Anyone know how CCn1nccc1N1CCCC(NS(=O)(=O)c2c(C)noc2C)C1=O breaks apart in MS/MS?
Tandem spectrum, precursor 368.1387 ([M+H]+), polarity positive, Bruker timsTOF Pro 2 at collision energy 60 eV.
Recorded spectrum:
TALL [over 30%]:
136.0880 [C7H10N3+] / 96.0564 [C4H6N3+] / 124.0878 [C6H10N3+] / 117.9965 [C3H4NO2S+] / 151.0984 [C7H11N4+]
MEDIUM [5 to 30%]:
122.0721 [C6H8N3+] / 110.0720 [C5H8N3+] / 134.0721 [C7H8N3+]
CCS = 182.4
